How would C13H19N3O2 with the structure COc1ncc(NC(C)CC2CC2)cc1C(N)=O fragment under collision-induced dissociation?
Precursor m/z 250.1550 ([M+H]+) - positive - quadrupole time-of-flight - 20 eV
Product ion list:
mz = np.array([83.086, 151.051, 168.077, 175.122, 177.067, 180.077, 194.093, 208.108, 233.129, 250.155])
rel_int = np.array([5, 42, 20, 4, 7, 28, 86, 17, 71, 100])
